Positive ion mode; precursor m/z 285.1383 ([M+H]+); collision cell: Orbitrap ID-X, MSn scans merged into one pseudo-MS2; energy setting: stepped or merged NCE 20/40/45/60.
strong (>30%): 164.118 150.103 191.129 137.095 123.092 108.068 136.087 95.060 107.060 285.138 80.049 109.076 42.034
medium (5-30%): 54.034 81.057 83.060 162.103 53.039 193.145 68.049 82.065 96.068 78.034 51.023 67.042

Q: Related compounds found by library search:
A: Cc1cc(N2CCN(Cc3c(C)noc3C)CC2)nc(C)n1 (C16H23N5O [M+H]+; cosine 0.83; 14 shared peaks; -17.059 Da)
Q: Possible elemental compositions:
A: C20H16N2 (-1.1 ppm), C12H20N4O2S (+1.1 ppm), C9H21FN4O3S (-2.9 ppm), C10H25N2O3PS (-4.7 ppm); 13 CHNOPSFCl formulas within 5 ppm
Q: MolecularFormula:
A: C12H20N4O2S
Q: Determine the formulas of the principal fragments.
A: 191.129 C10H15N4+; 164.118 C9H14N3+; 150.103 C8H12N3+
Q: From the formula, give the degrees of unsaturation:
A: 5
Q: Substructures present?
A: sulfonamide; piperazine; pyrimidine
Q: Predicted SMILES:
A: Cc1cc(N2CCN(S(=O)(=O)CC)CC2)nc(C)n1
